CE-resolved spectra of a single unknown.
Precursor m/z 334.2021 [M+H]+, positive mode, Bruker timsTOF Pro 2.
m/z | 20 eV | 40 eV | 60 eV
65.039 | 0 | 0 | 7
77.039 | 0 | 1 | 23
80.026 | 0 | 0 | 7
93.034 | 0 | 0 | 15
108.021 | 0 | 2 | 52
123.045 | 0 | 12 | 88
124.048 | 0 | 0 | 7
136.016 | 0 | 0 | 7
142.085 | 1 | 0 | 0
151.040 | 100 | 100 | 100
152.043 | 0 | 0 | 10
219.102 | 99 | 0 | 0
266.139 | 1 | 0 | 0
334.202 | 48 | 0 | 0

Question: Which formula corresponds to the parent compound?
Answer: C19H27NO4
Question: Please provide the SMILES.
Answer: COc1cc(C(=O)N2CCC(OC)CC2)ccc1OC1CCCC1
